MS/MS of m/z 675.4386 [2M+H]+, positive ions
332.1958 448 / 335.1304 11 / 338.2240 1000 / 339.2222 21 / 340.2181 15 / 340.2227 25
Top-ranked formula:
C21H27N3O
Determine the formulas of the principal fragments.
338.2240 C21H28N3O+
Instrument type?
Bruker timsTOF Pro 2
Collision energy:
20 eV
CCS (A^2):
260.1
